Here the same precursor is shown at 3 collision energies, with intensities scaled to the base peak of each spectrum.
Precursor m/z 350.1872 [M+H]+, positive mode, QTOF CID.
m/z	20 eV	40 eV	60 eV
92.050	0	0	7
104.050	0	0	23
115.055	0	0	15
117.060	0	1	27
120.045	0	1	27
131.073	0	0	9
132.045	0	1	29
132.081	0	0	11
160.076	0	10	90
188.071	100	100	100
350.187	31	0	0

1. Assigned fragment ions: 188.071 C11H10NO2+; 160.076 C10H10NO+; 132.081 C9H10N+; 132.045 C8H6NO+; 120.045 C7H6NO+; 117.060 C8H7N+; 115.055 C9H7+; 104.050 C7H6N+
2. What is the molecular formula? C21H23N3O2
3. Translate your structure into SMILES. O=C(c1ccc(N2CCCC2=O)cc1)N1CCC(c2ccccn2)CC1
